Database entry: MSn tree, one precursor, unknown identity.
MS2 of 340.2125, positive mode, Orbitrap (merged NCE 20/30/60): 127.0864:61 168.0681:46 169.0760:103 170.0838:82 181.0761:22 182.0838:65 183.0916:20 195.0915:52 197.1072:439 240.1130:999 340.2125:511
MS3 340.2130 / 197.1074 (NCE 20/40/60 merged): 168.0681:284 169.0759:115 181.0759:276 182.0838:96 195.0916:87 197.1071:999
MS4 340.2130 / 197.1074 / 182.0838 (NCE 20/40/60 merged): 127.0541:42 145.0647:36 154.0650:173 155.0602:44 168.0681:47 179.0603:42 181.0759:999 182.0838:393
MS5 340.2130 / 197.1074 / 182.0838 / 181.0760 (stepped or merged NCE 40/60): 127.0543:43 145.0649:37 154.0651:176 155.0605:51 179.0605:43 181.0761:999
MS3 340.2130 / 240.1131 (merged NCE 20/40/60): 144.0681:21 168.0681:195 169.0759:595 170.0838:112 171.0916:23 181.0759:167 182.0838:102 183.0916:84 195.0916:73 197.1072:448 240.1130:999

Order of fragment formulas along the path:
C19H26N5O+, minus C6H13N3O gives C13H13N2+, minus CH3 gives C12H10N2+, minus H gives C12H9N2+
C19H26N5O+, minus C5H12N2 gives C14H14N3O+
{"adduct": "[M+H]+", "formula": "C19H25N5O", "smiles": "CN1CCN(C(=O)N2CCC(c3ccc4cccnc4n3)CC2)CC1"}
